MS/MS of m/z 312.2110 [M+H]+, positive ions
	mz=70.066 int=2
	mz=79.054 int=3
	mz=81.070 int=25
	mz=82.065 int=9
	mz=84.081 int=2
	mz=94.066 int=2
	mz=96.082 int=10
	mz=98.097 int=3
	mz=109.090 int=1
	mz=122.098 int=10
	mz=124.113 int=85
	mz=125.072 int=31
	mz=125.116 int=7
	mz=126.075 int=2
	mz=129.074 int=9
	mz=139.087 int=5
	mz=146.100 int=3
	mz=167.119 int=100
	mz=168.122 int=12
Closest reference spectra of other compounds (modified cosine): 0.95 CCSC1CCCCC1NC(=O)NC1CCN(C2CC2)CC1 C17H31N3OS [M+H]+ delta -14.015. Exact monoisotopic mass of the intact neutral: 311.2031. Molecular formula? C16H29N3OS. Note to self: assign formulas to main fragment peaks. 167.119 C9H15N2O+, 125.072 C6H9N2O+, 124.113 C8H14N+. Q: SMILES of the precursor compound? C=CCN1CCC(NC(=O)NC2CCCCC2SC)CC1. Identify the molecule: 3-[2-(methylsulfanyl)cyclohexyl]-1-[1-(prop-2-en-1-yl)piperidin-4-yl]urea. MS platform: Bruker timsTOF Pro 2. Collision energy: 40 eV. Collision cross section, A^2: 179.2.
